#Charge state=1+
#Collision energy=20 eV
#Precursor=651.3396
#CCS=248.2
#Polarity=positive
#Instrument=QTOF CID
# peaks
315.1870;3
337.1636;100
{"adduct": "[2M+Na]+", "neutral_mass": "314.1743", "formula": "C17H22N4O2"}
